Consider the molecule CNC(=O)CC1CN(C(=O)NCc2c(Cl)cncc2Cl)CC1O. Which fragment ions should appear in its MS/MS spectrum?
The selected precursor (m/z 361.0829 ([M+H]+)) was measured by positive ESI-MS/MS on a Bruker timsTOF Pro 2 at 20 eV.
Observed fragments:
361.0832, 12; 343.0732, 7; 325.1064, 4; 185.0928, 100; 159.1135, 48; 141.1028, 6; 128.0712, 4
